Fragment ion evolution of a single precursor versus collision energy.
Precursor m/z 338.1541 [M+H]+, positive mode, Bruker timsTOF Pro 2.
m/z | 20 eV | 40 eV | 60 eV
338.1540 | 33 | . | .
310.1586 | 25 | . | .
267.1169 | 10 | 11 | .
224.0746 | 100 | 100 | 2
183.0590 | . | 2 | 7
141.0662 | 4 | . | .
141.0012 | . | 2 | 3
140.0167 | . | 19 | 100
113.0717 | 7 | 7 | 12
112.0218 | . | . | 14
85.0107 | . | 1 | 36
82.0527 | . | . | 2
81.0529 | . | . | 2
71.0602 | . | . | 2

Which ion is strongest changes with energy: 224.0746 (C11H14NO2S+) at the low end, 140.0167 (C6H6NOS+) at the high end.
Fragments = 310.1586 C15H24N3O2S+, 267.1169 C13H19N2O2S+, 224.0746 C11H14NO2S+, 140.0167 C6H6NOS+, 113.0717 C5H9N2O+, 112.0218 C5H6NS+
Formula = C16H23N3O3S
Smiles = Cc1cc(NC(=O)C(C)(C)C)sc1C(=O)N1CCNC(=O)C1C
